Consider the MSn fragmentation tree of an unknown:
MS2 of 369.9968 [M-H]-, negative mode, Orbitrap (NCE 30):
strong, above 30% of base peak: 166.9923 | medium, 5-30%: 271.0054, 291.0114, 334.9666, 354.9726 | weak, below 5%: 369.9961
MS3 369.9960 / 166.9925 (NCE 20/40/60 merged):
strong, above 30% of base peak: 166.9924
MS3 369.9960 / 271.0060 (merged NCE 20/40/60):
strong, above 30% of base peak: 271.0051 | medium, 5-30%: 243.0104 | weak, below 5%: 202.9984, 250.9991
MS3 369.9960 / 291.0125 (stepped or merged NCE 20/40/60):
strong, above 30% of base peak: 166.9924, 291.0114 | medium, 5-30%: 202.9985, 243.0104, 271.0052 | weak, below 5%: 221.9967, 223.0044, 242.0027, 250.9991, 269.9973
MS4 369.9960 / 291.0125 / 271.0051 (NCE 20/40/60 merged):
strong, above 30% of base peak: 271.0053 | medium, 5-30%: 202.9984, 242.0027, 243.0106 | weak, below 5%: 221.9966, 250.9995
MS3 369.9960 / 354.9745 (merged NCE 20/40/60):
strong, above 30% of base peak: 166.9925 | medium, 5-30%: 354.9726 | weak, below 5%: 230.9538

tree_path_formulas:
C13H6F6NO3S-, minus CH3 gives C12H3F6NO3S-
Q: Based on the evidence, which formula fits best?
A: C13H7F6NO3S
Q: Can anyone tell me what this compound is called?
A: Batabulin
Q: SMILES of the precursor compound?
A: COc1ccc(NS(=O)(=O)c2c(F)c(F)c(F)c(F)c2F)cc1F
